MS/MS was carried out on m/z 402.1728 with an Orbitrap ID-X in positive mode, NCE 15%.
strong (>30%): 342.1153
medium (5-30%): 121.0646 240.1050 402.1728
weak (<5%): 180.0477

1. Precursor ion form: [M+H]+
2. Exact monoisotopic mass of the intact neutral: 401.1661
3. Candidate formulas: C22H27NO4S (-1.4 ppm), C15H24FN7O3S (+2.5 ppm), C12H23ClF3N9O (-2.7 ppm), C14H26ClF6N3O (-3.3 ppm); 52 CHNOPSFCl formulas within 5 ppm
4. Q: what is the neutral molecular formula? C22H27NO4S
5. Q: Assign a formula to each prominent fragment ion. 342.1153 C19H20NO3S+; 240.1050 C12H18NO2S+; 180.0477 C9H10NOS+; 121.0646 C8H9O+
6. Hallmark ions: 121.0646 = methoxybenzyl
7. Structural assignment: CCCOC(=O)c1c(NC(=O)CCc2ccc(OC)cc2)sc2c1CCCC2
8. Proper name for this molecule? propyl 2-{[3-(4-methoxyphenyl)propanoyl]amino}-4,5,6,7-tetrahydro-1-benzothiophene-3-carboxylate
